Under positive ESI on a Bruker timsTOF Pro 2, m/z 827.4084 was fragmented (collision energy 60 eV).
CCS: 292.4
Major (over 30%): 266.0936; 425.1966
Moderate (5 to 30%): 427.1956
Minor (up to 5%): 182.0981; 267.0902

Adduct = [2M+Na]+
Neutral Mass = 402.2089
Formula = C21H30N4O2S
Fragments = 267.0902 C11H15N4O2S+
Groups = amide, tertiary amine, thioether, benzene ring, piperazine
Smiles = CCN1CCN(C(=O)C(C)Sc2nnc(-c3ccc(C(C)(C)C)cc3)o2)CC1
